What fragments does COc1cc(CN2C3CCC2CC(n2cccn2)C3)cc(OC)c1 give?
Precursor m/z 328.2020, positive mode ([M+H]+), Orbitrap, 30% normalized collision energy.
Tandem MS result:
110.096(46) <C7H12N+>; 119.085(33); 150.091(70) <C9H12NO+>; 151.075(316) <C9H11O2+>; 260.164(999) <C16H22NO2+>; 328.202(320) <C19H26N3O2+>
